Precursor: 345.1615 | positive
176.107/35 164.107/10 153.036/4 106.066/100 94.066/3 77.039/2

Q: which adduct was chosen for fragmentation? [M+H]+. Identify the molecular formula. C19H21FN2O3. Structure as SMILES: COc1cc(C(=O)NCc2ccc(NC(=O)C(C)C)cc2)ccc1F. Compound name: 4-fluoro-3-methoxy-N-{[4-(2-methylpropanamido)phenyl]methyl}benzamide. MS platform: Bruker timsTOF Pro 2. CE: stepped 20/40/60 eV. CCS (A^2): 193.9.
